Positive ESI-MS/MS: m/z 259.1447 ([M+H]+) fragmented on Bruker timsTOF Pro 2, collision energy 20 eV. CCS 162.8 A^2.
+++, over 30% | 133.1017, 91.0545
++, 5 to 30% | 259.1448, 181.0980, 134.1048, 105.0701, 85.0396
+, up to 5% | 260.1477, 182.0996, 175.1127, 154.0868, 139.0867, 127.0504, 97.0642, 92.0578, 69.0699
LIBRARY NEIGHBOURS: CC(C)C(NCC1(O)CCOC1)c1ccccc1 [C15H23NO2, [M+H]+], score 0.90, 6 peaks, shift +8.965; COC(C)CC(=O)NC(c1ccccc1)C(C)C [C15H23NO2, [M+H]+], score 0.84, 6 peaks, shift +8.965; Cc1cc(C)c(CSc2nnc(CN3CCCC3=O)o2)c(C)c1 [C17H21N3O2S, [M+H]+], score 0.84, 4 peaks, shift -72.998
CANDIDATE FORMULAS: C7H20ClFN6O (+1.2 ppm), C15H18N2O2 (+2.3 ppm), C12H22ClF3 (+4.7 ppm); 13 CHNOPSFCl formulas within 10 ppm
FORMULA: C15H18N2O2
FRAGMENTS: 181.0980 C9H13N2O2+; 133.1017 C10H13+; 105.0701 C8H9+; 91.0545 C7H7+; 85.0396 C3H5N2O+
NEUTRAL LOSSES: C6H6 (benzene) to 181.0980
SMILES: CC(C)C(CC(=O)Nc1cnoc1)c1ccccc1
